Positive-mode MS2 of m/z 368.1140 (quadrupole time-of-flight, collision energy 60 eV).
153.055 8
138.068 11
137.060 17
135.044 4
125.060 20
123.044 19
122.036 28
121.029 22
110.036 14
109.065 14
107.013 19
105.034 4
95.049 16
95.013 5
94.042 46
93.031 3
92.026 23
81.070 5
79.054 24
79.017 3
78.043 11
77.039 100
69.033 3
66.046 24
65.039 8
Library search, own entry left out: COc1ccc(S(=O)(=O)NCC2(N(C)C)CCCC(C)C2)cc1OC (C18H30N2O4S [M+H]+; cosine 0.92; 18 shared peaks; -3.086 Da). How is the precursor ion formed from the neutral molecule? [M+H]+. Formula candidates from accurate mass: C17H18FNO7 (0.0 ppm), C15H20F3NO4S (+0.6 ppm), C10H24ClF2N5OS2 (-3.2 ppm); 106 CHNOPSFCl formulas within 10 ppm. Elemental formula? C15H20F3NO4S. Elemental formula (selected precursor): C15H21F3NO4S+. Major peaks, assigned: 122.036 C7H6O2+, 94.042 C6H6O+, 79.054 C6H7+, 77.039 C6H5+, 66.046 C5H6+. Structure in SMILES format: COc1ccc(S(=O)(=O)NC2CCCC(C(F)(F)F)C2)cc1OC. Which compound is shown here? 3,4-dimethoxy-N-[3-(trifluoromethyl)cyclohexyl]benzene-1-sulfonamide.
